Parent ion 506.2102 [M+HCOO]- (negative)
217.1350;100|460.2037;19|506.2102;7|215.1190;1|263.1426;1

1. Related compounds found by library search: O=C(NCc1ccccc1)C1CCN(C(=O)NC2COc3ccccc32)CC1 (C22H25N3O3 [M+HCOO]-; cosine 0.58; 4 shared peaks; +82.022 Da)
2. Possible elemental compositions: C27H28FN3O3 (+1.1 ppm), C24H35ClF3NS (-2.4 ppm), C22H34ClF2N3OS (+8.8 ppm); 162 CHNOPSFCl formulas within 10 ppm
3. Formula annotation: C27H28FN3O3
4. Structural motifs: amide; urea; benzene ring; piperidine; aryl fluoride
5. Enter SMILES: C(NC(=O)N1CCC(C(=O)NCc2ccccc2)CC1)c1ccccc1Oc1ccc(F)cc1
6. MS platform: Bruker timsTOF Pro 2
7. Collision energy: 20/40/60 eV combined
8. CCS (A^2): 221.7
